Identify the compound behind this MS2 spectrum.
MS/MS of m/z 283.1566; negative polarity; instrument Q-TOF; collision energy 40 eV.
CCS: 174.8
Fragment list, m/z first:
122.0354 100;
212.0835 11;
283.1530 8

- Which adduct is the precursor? [M-H]-
- Calc. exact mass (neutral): 284.1637
- Elemental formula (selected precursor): C16H19N4O-
- m/z 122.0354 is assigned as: C5H4N3O-
- Which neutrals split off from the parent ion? C4H9N (pyrrolidine) to 212.0835
- Best-fit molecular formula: C16H20N4O
- Canonical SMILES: c1(C(=O)Nc2cc(C)n[nH]2)cc(C)ccc1N1CCCC1
